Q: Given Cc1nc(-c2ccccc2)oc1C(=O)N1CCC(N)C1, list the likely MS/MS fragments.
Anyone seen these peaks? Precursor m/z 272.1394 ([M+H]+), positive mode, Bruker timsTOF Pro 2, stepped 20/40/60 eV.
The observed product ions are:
    add_peak(77.0396, 7) (C6H5+)
    add_peak(85.0403, 5) (C3H5N2O+)
    add_peak(89.0390, 4)
    add_peak(104.0502, 41)
    add_peak(105.0342, 6)
    add_peak(113.0714, 13) (C5H9N2O+)
    add_peak(130.0659, 100) (C9H8N+)
    add_peak(158.0608, 26) (C10H8NO+)
    add_peak(160.0765, 12) (C10H10NO+)
    add_peak(186.0555, 49) (C11H8NO2+)
    add_peak(255.1132, 3) (C15H15N2O2+)
    add_peak(272.1398, 53) (C15H18N3O2+)
